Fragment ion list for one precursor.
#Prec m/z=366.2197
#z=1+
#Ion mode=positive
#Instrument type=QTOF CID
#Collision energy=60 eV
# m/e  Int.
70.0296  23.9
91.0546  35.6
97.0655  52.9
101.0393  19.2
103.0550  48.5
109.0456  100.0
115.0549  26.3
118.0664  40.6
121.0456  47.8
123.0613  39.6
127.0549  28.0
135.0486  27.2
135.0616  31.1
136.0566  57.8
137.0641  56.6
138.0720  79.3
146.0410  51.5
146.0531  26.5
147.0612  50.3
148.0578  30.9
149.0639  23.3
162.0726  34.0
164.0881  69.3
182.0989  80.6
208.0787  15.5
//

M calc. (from [M+H]+): 366.2197 - 1.0073 = 365.2124 Da
At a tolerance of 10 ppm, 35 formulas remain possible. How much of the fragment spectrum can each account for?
C19H28FN3O3 +2.6 ppm, 100%
C19H31N3O2S -3.5 ppm, 71%
C17H25F2N7 -4.2 ppm, 96%
C24H28FNO -8.4 ppm, 100%
C15H24FN9O +10.0 ppm, 99%
Fragments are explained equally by C19H28FN3O3 and C24H28FNO; identified formula C19H28FN3O3 (+2.6 ppm, RDBE 7).
Key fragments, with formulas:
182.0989 C10H13FNO+, loss of C9H16N2O2
164.0881 C10H11FN+, loss of C9H18N2O3
147.0612 C10H8F+, loss of C9H21N3O3
146.0410 C9H5FN+, loss of C10H24N2O3
138.0720 C8H9FN+, loss of C11H20N2O3
137.0641 C8H8FN+, loss of C11H21N2O3
136.0566 C8H7FN+, loss of C11H22N2O3
109.0456 C7H6F+, loss of C12H23N3O3; fluorobenzyl
97.0655 C6H9O+, loss of C13H20FN3O2
Annotation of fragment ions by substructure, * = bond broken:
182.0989 *N1CCOC(c2cccc(F)c2)C1
109.0456 *C(*)c1cccc(F)c1
97.0655 *CC1(*)CCOCC1
Candidate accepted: CN(C)C1(CNC(=O)N2CCOC(c3cccc(F)c3)C2)CCOCC1, C19H28FN3O3.
